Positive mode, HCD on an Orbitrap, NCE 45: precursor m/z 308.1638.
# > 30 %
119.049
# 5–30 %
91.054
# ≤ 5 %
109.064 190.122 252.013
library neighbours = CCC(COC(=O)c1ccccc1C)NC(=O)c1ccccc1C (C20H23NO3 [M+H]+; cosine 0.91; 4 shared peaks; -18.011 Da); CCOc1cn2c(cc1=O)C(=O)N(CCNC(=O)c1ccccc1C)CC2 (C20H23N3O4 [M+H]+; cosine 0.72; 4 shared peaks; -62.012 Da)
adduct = [M+H]+
candidate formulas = C20H21NO2 (-2.3 ppm), C11H23FN5O2P (-2.7 ppm), C13H26FN3S2 (+4.3 ppm); 13 CHNOPSFCl formulas within 5 ppm
formula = C20H21NO2
